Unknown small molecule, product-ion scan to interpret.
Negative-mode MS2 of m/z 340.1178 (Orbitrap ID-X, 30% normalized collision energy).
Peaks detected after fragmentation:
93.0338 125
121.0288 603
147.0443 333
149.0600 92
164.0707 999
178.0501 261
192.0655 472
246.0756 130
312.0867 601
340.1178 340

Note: [M-H]- assumed; M = 340.1178 + 1.0073 = 341.1251 Da.
Mass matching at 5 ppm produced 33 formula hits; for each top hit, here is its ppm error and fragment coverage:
C13H20N5O4P -0.6 ppm, 83%
C12H16FN7O4 +0.9 ppm, 83%
C19H19NO5 -3.7 ppm, 100%
C19H19NO5 (-3.7 ppm, RDBE 11) gives the best fit to the product ions.
How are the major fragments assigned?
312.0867 C17H14NO5-, loss of ethylene (C2H4)
192.0655 C10H10NO3-, loss of C9H8O2
164.0707 C9H10NO2-, loss of C10H8O3
147.0443 C9H7O2-, loss of C10H11NO3
121.0288 C7H5O2-, loss of C12H13NO3
Putative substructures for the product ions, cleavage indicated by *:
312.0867 *Oc1ccccc1C(*)(O)CNC(=O)c1ccc(C(=O)OC)cc1
192.0655 *CNC(=O)c1ccc(C(=O)OC)cc1
147.0443 *C1(O)CCOc2ccccc21
121.0288 *OC(=O)c1ccc(*)cc1
Note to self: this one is COC(=O)c1ccc(C(=O)NCC2(O)CCOc3ccccc32)cc1, C19H19NO5.
